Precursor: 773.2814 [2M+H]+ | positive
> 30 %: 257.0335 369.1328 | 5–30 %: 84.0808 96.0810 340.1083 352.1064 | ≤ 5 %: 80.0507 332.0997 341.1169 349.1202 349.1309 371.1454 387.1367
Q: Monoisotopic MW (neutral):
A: 386.1366
Q: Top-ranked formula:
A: C17H18F4N4O2
Q: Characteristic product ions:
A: 84.0808 = tetrahydropyridinium (piperidine type)
Q: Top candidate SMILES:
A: NCC1(O)CCN(C(=O)c2cnn(-c3ccccc3F)c2C(F)(F)F)CC1
Q: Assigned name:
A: 4-(aminomethyl)-1-[1-(2-fluorophenyl)-5-(trifluoromethyl)-1H-pyrazole-4-carbonyl]piperidin-4-ol
Q: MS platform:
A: Bruker timsTOF Pro 2
Q: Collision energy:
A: 60 eV
Q: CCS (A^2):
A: 265.8
